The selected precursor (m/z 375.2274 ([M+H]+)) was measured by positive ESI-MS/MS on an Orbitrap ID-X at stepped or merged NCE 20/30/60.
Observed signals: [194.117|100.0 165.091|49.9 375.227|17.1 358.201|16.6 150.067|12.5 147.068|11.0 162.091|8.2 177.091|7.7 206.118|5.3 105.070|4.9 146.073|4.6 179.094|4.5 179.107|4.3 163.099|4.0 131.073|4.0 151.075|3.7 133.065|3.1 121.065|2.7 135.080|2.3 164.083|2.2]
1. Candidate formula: C21H30N2O4
2. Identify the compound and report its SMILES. C(CN)c1cc(OC)c(OC)cc1Cc1cc(OC)c(OC)cc1CCN
